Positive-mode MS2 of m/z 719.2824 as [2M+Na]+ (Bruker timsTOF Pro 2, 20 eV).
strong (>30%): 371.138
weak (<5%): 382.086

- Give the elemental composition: C21H20N2O3
